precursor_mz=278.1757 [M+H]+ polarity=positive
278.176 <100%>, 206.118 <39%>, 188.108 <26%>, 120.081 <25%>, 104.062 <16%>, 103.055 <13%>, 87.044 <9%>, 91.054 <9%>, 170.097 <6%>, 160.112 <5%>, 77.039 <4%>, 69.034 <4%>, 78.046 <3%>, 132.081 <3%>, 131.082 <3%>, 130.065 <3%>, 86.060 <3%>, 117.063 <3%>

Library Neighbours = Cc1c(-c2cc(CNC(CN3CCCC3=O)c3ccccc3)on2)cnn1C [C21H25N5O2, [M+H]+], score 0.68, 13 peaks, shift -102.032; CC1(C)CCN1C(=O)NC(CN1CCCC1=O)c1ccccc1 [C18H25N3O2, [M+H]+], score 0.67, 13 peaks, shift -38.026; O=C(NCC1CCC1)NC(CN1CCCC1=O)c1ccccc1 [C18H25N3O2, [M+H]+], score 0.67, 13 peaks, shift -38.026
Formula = C16H23NO3
Fragments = 206.118 C12H16NO2+, 188.108 C12H14NO+, 170.097 C12H12N+, 120.081 C8H10N+, 104.062 C8H8+, 103.055 C8H7+, 91.054 C7H7+, 87.044 C4H7O2+
Diagnostic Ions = 91.054 = benzyl/tropylium; 77.039 = phenyl
Rdbe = 6
Name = 4-(5,5-dimethyl-2-phenylmorpholin-4-yl)butanoic acid
Smiles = CC1(C)COC(c2ccccc2)CN1CCCC(=O)O
Instrument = Bruker timsTOF Pro 2
Collision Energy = stepped 20/40/60 eV
Ccs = 165.1
